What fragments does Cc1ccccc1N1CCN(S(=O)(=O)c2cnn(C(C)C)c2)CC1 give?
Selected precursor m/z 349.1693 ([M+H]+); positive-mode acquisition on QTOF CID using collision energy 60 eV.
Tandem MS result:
91.055,6%;118.066,10%;119.073,7%;134.097,100%
